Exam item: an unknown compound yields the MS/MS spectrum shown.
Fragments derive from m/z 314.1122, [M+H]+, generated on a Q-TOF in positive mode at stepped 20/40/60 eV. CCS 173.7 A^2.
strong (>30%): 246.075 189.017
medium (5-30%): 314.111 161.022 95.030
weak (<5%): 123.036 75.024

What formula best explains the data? C14H14F3N3O2. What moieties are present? amide, benzene ring, imidazole, trifluoromethyl. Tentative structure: C(CNC(=O)c1ccc(OC(F)(F)F)cc1)Cn1ccnc1. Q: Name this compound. N-[3-(1H-imidazol-1-yl)propyl]-4-(trifluoromethoxy)benzamide.
